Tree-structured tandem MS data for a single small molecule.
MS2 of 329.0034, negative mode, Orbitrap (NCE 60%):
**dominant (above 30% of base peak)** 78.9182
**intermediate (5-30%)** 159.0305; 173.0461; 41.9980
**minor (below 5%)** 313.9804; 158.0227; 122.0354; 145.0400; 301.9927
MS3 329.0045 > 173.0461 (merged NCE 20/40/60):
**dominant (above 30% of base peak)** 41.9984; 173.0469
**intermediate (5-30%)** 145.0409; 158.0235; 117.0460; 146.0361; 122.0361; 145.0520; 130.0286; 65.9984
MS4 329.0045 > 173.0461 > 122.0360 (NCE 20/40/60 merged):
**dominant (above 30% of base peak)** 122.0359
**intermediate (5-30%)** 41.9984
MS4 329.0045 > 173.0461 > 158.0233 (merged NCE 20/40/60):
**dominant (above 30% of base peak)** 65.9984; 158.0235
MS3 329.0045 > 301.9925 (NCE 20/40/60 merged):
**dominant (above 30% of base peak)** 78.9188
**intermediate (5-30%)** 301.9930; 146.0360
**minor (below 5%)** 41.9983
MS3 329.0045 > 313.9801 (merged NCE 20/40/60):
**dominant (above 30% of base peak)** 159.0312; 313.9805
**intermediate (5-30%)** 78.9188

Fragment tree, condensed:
C14H10BrN4O- -(C6H5Br)-> C8H5N4O- -(C3HN)-> C5H4N3O-
C14H10BrN4O- -(C6H5Br)-> C8H5N4O- -(CH3)-> C7H2N4O-
C14H10BrN4O- -(CHN)-> C13H9BrN3O-
C14H10BrN4O- -(CH3)-> C13H7BrN4O-
- Which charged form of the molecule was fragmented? [M-H]-
- Neutral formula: C14H11BrN4O
- Write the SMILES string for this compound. Cc1cc2ncc(NC(=O)c3cccc(Br)c3)cn2n1
